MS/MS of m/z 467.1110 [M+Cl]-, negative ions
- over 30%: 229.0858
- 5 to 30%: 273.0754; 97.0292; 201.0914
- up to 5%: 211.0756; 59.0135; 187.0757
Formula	C22H24O9
Np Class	Terpenoids / Sesquiterpenoids
Smiles	C=C1C(=O)OC2C1C(OC(=O)C(=CC)COC(C)=O)C(O)C(C)=C1C(=O)C3OC3(C)C12
Instrument	Orbitrap ID-X
Collision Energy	NCE 20%
